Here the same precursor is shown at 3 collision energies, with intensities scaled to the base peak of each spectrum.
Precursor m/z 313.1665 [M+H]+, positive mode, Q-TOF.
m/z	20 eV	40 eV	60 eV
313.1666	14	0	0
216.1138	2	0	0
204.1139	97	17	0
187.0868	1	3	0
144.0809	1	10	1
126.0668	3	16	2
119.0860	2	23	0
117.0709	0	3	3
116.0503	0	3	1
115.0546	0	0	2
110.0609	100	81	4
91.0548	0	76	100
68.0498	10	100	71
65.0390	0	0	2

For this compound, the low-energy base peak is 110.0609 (C6H8NO+) and the high-energy base peak is 91.0548 (C7H7+).
Question: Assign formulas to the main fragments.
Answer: 204.1139 C11H14N3O+; 126.0668 C5H8N3O+; 119.0860 C9H11+; 110.0609 C6H8NO+; 91.0548 C7H7+; 68.0498 C4H6N+
Question: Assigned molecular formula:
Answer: C17H20N4O2
Question: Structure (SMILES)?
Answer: CCC(c1ccccc1)c1nnc(NCc2c(C)noc2C)o1
